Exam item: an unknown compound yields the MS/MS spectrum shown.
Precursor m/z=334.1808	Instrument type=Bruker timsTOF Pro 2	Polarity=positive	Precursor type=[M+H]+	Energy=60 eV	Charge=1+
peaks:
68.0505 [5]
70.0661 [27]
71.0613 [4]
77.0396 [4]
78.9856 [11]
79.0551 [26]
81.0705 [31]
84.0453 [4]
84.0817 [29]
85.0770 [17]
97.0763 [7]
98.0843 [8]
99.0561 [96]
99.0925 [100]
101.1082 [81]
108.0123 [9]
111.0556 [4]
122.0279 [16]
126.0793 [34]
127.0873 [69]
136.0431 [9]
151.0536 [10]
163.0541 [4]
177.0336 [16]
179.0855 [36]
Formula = C14H27N3O4S
Smiles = COC1(C(C)NC(=O)N2CCCN(S(C)(=O)=O)CC2)CCC1
